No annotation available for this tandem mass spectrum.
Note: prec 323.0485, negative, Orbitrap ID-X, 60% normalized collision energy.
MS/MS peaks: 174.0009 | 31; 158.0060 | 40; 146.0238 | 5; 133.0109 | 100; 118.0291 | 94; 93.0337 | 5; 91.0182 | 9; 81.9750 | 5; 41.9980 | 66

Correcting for [M-H]-, the parent compound comes out at 323.0485 + 1.0073 = 324.0558 Da.
Of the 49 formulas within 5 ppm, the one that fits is C17H12N2O3S (-3.4 ppm, RDBE 13).
Annotated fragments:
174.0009 C9H4NOS-, loss of C8H7NO2
158.0060 C9H4NS-, loss of C8H7NO3
133.0109 C8H5S-, loss of C9H6N2O3
118.0291 C7H4NO-, loss of C10H7NO2S
93.0337 C6H5O-, loss of C11H6N2O2S
91.0182 C6H3O-, loss of C11H8N2O2S
41.9980 CNO-, loss of C16H11NO2S; cyanate
Here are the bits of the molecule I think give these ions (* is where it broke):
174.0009 *NC(=O)c1csc2ccccc12
133.0109 *c1csc2ccccc12
Best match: O=C(NN=Cc1ccc2c(c1)OCO2)c1csc2ccccc12 [C17H12N2O3S]
